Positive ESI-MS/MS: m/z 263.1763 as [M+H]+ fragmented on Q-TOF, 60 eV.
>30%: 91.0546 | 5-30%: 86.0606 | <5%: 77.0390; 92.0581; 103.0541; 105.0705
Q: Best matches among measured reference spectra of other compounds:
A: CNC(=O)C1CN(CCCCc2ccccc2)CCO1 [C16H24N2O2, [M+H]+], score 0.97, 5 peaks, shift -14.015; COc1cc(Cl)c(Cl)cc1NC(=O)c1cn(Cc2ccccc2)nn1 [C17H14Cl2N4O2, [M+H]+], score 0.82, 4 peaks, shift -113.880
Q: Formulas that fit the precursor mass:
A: C13H27O3P (-2.9 ppm), C15H22N2O2 (+3.4 ppm), C14H27ClO2 (-3.6 ppm); 8 CHNOPSFCl formulas within 10 ppm
Q: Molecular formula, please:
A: C15H22N2O2
Q: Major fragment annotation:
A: 91.0546 C7H7+; 86.0606 C4H8NO+
Q: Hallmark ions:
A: 91.0546 = benzyl/tropylium
Q: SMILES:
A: CC(Cc1ccccc1)CN1CCOC(C(N)=O)C1
